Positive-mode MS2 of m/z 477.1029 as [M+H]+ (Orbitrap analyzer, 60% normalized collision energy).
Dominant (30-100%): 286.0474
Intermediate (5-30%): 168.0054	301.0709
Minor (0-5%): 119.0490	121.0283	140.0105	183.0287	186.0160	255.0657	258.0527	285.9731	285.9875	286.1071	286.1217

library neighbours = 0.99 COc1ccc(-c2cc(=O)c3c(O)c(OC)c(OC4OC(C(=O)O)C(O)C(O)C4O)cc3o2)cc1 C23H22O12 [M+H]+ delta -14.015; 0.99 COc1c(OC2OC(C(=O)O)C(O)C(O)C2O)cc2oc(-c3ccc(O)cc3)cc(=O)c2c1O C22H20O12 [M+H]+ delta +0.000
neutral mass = 476.0955
candidate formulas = C22H20O12 (+0.3 ppm), C13H22F2N6O7S2 (-0.7 ppm), C18H22ClF5N2O3S (-0.8 ppm), C14H18FN8O8P (-2.7 ppm), C14H18F2N10O3S2 (-3.5 ppm); 238 CHNOPSFCl formulas within 5 ppm
formula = C22H20O12
fragments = 301.0709 C16H13O6+; 286.0474 C15H10O6+
smiles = COc1c(OC2OC(C(=O)O)C(O)C(O)C2O)cc2oc(-c3ccccc3O)cc(=O)c2c1O
